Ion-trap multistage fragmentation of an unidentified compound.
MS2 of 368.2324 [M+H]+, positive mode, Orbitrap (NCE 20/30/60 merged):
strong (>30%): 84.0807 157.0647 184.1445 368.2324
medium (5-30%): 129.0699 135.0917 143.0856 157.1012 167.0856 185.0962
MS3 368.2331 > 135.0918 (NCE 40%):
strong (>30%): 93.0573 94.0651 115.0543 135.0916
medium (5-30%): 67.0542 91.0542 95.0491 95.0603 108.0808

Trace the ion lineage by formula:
C22H30N3O2+ -(C14H19NO2)-> C8H11N2+
What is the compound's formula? C22H29N3O2. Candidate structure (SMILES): O=C(C1CC12CCCc1ccccc12)N1CCCC(N2CCNCC2=O)C1.
